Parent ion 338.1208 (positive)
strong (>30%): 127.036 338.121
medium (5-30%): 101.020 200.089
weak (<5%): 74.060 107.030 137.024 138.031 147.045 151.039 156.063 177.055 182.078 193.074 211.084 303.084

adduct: [M+H]+
formula: C17H17F2NO4
rdbe: 9
smiles: OC(CNCc1ccc(F)c(F)c1)COc1ccc2c(c1)OCO2
name: 1-(1,3-dioxaindan-5-yloxy)-3-{[(3,4-difluorophenyl)methyl]amino}propan-2-ol
instrument: Bruker timsTOF Pro 2
collision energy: 20/40/60 eV combined
ccs: 178.1
